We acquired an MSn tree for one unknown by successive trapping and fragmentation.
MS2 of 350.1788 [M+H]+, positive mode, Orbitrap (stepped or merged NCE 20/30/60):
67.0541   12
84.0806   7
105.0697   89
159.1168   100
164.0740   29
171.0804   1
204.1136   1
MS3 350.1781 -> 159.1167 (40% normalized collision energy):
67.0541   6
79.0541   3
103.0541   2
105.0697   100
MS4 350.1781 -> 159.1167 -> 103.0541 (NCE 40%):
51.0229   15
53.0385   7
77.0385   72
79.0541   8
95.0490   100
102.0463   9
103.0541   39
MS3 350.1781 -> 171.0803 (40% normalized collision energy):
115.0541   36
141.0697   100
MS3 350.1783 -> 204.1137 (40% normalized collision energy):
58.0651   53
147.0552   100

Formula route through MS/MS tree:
C19H28NO3S+ -(C7H13NO3S)-> C12H15+ -(C4H8)-> C8H7+
C19H28NO3S+ -(C7H17NO2S)-> C12H11O+
Which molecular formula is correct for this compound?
C19H27NO3S
Structure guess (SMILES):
Cc1cccc(C2(C(=O)N3CCCC(S(C)(=O)=O)C3)CCCC2)c1
